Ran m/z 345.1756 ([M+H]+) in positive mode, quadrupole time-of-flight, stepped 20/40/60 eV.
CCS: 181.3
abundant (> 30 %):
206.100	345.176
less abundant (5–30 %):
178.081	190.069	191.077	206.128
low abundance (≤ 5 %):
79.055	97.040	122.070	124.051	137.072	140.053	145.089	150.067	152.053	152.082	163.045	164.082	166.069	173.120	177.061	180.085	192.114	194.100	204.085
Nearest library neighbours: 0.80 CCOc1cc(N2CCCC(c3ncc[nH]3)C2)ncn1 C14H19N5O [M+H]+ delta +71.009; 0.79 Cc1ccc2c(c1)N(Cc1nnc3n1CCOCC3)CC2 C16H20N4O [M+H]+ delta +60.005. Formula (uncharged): C18H24N4OS. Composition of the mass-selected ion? C18H25N4OS+. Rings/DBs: 9. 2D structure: CCOc1nccnc1N1CCCC(c2nc3c(s2)CCCC3)C1. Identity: 2-[1-(3-ethoxypyrazin-2-yl)piperidin-3-yl]-4,5,6,7-tetrahydro-1,3-benzothiazole.
